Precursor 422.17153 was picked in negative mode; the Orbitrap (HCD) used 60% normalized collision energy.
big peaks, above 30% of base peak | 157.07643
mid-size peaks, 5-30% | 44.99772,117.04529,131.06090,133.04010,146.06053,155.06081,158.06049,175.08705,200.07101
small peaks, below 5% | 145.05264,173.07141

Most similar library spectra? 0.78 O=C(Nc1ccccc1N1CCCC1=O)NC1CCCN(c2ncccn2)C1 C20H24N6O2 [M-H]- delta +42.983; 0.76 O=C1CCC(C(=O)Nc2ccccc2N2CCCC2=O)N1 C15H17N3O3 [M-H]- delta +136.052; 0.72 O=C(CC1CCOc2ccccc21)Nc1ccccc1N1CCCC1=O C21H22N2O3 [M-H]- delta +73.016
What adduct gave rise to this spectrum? [M+HCOO]-
Formula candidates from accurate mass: C19H27ClF3NO (0.0 ppm), C17H24ClN7O (+0.6 ppm), C22H23N3O3 (-1.6 ppm), C11H25F2N5O7 (+3.0 ppm), C15H28N3O6P (+4.7 ppm); 35 CHNOPSFCl formulas within 5 ppm
Which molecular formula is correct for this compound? C22H23N3O3
Major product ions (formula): 200.07101 C12H10NO2-, 175.08705 C10H11N2O-, 158.06049 C10H8NO-, 157.07643 C10H9N2-, 155.06081 C10H7N2-
Structural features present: amide; lactam; benzene ring
Resolved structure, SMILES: C(CCc1ccc2c(c1)CC(=O)N2)C(=O)Nc1ccccc1N1CCCC1=O
